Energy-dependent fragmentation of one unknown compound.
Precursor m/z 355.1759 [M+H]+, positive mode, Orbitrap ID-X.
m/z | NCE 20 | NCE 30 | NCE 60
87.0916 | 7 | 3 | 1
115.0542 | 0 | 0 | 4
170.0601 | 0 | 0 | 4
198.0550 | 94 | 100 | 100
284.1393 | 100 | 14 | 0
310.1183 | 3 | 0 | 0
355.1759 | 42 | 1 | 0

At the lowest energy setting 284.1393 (C16H18N3O2+) is the base peak; at the highest, 198.0550 (C12H8NO2+) is.
- Assign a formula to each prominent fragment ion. 284.1393 C16H18N3O2+, 198.0550 C12H8NO2+
- Predicted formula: C19H22N4O3
- Which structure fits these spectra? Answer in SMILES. CCNC(=O)N1CCN(C(=O)c2cnccc2Oc2ccccc2)CC1
